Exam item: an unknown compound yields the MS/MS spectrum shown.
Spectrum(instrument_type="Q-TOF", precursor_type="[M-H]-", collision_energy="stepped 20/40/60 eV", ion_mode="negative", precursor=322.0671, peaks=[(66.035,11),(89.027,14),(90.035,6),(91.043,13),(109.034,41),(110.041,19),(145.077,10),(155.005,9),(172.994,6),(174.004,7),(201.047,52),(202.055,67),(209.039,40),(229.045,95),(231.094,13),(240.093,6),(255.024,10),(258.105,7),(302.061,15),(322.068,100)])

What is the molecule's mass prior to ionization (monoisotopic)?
323.0740
Formula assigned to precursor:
C14H13FN3O3S-
Which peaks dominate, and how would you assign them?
302.061 C14H12N3O3S-; 229.045 C9H10FN2O2S-; 209.039 C9H9N2O2S-; 201.047 C11H6FN2O-; 110.041 C6H5FN-; 91.043 C6H5N-; 89.027 C6H3N-; 66.035 C4H4N-
Fragment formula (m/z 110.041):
C6H5FN-
Which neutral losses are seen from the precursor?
FH (hydrogen fluoride) to 302.061
Molecular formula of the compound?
C14H14FN3O3S
Compute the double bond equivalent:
9
Notes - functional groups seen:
amide, sulfonamide, benzene ring, aryl fluoride
Q: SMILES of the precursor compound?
c1(NC(=O)c2ccc[nH]2)ccc(F)c(S(=O)(=O)NC2CC2)c1
